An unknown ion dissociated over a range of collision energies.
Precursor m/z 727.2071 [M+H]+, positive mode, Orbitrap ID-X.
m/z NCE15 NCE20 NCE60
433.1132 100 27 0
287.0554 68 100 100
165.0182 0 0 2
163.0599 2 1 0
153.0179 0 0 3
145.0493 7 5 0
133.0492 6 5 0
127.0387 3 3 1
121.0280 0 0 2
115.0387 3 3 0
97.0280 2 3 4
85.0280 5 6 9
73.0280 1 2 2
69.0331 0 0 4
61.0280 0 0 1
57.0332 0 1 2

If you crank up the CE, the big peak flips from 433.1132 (C21H21O10+) to 287.0554 (C15H11O6+).
{"fragments": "433.1132 C21H21O10+, 287.0554 C15H11O6+", "formula": "C32H38O19", "class": "Flavonoid glycosides", "smiles": "CC1OC(Oc2cc(O)c3c(=O)c(OC4OC(CO)C(OC5OC(CO)C(O)C(O)C5O)C4O)c(-c4ccc(O)cc4)oc3c2)C(O)C(O)C1O"}
